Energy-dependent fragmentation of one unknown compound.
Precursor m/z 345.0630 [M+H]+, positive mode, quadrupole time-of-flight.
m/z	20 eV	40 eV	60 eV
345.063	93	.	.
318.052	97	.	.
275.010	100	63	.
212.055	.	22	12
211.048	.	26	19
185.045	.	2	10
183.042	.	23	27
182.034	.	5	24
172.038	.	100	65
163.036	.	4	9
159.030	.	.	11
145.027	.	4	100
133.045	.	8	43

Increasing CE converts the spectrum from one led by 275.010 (C10H6F3N2O2S+) to one led by 145.027 (C7H4F3+).
Fragment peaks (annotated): 318.052 C12H11F3N3O2S+, 275.010 C10H6F3N2O2S+, 211.048 C10H6F3N2+, 145.027 C7H4F3+. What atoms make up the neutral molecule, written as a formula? C13H11F3N4O2S. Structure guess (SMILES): CN(CC#N)S(=O)(=O)c1cnn(-c2cccc(C(F)(F)F)c2)c1. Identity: N-(cyanomethyl)-N-methyl-1-[3-(trifluoromethyl)phenyl]-1H-pyrazole-4-sulfonamide.
